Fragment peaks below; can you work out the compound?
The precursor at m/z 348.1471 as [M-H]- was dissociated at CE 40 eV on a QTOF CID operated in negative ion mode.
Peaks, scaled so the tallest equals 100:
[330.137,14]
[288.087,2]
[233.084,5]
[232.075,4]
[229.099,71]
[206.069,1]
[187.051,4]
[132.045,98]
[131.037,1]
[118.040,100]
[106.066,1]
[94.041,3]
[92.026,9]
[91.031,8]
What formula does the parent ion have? C19H18N5O2-. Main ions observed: 330.137 C19H16N5O-; 233.084 C14H9N4-; 229.099 C13H13N2O2-; 132.045 C8H6NO-; 118.040 C6H4N3-. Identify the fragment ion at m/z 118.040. C6H4N3-. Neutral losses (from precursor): H2O (water) to 330.137. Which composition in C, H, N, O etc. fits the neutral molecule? C19H19N5O2. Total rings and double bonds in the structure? 13. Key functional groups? amide, benzene ring, imidazole, pyrimidine. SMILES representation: Cc1ccc(C(=O)NCC2CC2)cc1NC(=O)c1cn2cccnc2n1.
